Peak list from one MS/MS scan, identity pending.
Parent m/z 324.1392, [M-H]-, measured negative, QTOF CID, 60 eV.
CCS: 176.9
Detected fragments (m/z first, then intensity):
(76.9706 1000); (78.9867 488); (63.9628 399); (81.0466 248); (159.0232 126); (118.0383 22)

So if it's [M-H]-, the molecule itself is 324.1392 + 1.0073 = 325.1465 Da.
For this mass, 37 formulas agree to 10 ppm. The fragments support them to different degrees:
C15H23N3O3S +1.4 ppm, 100%
C12H24FN3O4S -2.1 ppm, 100%
C13H28NO4PS -3.7 ppm, 94%
C9H24N7O2PS +4.6 ppm, 100%
C12H27N3O3S2 -8.9 ppm, 100%
Although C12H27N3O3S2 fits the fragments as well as C15H23N3O3S does, the formula is C15H23N3O3S (+1.4 ppm, RDBE 6).
Breaking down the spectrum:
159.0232 C5H7N2O2S-, loss of C10H15NO
81.0466 C4H5N2-, loss of C11H17NO3S
78.9867 CH3O2S-, loss of C14H19N3O
76.9706 CHO2S-, loss of C14H21N3O
63.9628 O2S-, loss of C15H22N3O
Our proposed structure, CC(NC(=O)CS(=O)(=O)c1nccn1C)C1CC2CCC1C2, matches the formula C15H23N3O3S.
